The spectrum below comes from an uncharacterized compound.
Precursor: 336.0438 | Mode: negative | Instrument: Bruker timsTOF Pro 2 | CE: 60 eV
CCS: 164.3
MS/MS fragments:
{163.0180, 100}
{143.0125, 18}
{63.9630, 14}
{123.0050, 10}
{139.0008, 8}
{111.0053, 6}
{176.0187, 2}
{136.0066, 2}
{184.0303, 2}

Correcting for [M-H]-, the parent compound comes out at 336.0438 + 1.0073 = 337.0511 Da.
Formula: C12H11F4N3O2S, +0.8 ppm, RDBE 7 (one of 101 candidates at 10 ppm).
What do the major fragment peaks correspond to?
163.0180 C7H3F4-, loss of C5H7N3O2S
123.0050 C7HF2-, loss of C5H9F2N3O2S
63.9630 O2S-, loss of C12H10F4N3
Structural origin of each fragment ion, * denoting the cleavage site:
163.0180 *c1ccc(F)cc1C(F)(F)F
Candidate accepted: CCn1cc(NS(=O)(=O)c2ccc(F)cc2C(F)(F)F)cn1, C12H11F4N3O2S.
